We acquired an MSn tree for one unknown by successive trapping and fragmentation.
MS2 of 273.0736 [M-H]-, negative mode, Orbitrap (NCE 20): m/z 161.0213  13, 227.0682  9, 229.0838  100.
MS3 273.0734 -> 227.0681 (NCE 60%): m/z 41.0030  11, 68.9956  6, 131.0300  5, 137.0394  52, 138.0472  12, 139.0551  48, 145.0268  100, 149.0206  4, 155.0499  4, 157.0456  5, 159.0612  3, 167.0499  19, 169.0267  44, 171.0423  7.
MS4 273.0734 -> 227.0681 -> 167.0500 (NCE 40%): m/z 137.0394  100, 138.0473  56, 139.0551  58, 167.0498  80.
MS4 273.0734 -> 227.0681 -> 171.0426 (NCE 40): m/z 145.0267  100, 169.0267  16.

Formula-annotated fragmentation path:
C13H12F3O3- -(CH2O2)-> C12H10F3O- -(F3H3)-> C12H7O-
C13H12F3O3- -(CH2O2)-> C12H10F3O- -(C3H4O)-> C9H6F3-
1. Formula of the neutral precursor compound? C13H13F3O3
2. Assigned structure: O=C(O)C1(c2cccc(C(F)(F)F)c2)CCOCC1
